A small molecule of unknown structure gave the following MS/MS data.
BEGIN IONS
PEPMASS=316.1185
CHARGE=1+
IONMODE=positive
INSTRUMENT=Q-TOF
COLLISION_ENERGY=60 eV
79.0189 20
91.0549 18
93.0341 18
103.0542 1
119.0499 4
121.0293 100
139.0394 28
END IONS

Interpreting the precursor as [M+H]+ gives M = 316.1185 - 1.0073, i.e. 315.1112 Da.
Mass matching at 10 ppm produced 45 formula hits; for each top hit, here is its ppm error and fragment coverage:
C10H17N7O3S -0.4 ppm, 100%
C17H17NO5 +1.7 ppm, 100%
C14H18FNO6 -1.9 ppm, 100%
C12H18ClN5O3 +4.5 ppm, 100%
Coverage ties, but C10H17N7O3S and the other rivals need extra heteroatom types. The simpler C17H17NO5 is right (+1.7 ppm; RDBE 10).
Breaking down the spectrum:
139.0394 C7H7O3+, loss of C10H11NO2
121.0293 C7H5O2+, loss of C10H13NO3
119.0499 C8H7O+, loss of C9H11NO4
93.0341 C6H5O+, loss of C11H13NO4
91.0549 C7H7+, loss of C10H11NO5; benzyl/tropylium
79.0189 C5H3O+, loss of C12H15NO4
Fragment-to-structure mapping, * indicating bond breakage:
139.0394 *Cc1cc(C(=O)O)c(C)o1
121.0293 *Cc1cc(C(*)=O)c(C)o1
119.0499 *C1Cc2ccccc2O1
91.0549 *Cc1ccccc1*
The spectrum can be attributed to 5-{[1-(2,3-dihydro-1-benzofuran-2-yl)-N-methylformamido]methyl}-2-methylfuran-3-carboxylic acid, C17H17NO5, Cc1oc(CN(C)C(=O)C2Cc3ccccc3O2)cc1C(=O)O.
